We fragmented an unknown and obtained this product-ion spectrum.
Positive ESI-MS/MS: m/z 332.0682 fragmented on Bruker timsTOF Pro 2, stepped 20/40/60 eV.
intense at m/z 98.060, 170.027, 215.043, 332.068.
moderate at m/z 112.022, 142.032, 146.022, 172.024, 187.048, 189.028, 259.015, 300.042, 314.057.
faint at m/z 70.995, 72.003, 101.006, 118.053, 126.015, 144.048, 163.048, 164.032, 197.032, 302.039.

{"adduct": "[M+H]+", "neutral_losses": "CH4O (methanol) to 300.042", "formula": "C13H12F3N3O2S", "groups": "amide; methoxy; pyridine; thiazole; trifluoromethyl", "smiles": "COCc1nc(C)c(C(=O)Nc2cc(C(F)(F)F)ccn2)s1"}
